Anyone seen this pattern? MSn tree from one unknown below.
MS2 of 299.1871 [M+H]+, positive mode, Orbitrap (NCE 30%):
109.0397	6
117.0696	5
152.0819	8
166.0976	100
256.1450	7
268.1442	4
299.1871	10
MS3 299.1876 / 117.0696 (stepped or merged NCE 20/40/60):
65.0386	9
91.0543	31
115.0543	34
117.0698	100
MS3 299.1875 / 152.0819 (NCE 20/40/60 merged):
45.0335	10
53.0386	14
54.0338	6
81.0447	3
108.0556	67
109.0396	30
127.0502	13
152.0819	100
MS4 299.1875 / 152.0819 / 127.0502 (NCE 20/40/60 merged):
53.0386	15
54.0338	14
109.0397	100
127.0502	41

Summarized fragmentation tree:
C17H23N4O+, minus C8H14N4O gives C9H9+
C17H23N4O+, minus C10H13N gives C7H10N3O+
Formula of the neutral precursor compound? C17H22N4O. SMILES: Cc1cc(C(=O)N2CCN(C)C(Cc3ccccc3)C2)n[nH]1.
